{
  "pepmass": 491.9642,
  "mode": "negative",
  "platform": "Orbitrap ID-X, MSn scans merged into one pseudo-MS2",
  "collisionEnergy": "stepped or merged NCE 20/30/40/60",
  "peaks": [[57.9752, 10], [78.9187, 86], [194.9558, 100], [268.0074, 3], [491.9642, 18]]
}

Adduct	[M-H]-
Neutral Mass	492.9732
Formula	C22H12BrN3O4S
Groups	lactam; imide; thioether; benzene ring; furan; aryl bromide
Smiles	N=C1SC(=Cc2ccc(-c3ccc4c(c3)C(=O)NC4=O)o2)C(=O)N1c1ccc(Br)cc1
Name	Bioymifi
